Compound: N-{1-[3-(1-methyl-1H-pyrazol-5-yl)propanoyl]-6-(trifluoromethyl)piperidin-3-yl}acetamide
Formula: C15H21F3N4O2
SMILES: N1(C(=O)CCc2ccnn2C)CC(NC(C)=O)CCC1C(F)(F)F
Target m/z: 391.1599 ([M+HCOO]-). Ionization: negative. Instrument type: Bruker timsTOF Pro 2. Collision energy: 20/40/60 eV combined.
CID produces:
107.062:2 135.055:3 139.087:5 169.078:6 209.090:7 243.125:6 263.130:2 285.138:4 305.141:3 325.148:12 345.155:100
CCS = 185.4
